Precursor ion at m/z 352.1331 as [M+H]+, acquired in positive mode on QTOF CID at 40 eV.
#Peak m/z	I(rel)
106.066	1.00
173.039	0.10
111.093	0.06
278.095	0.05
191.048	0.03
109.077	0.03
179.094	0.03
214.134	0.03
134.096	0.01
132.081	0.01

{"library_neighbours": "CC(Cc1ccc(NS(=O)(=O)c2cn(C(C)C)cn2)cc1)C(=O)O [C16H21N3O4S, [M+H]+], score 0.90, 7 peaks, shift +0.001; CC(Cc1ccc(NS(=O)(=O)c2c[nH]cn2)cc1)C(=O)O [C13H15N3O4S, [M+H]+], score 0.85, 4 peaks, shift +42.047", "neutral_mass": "351.1253", "formula": "C16H21N3O4S", "precursor_ion": "C16H22N3O4S+", "smiles": "CCn1cc(S(=O)(=O)Nc2ccc(CC(C)C(=O)O)cc2)nc1C"}
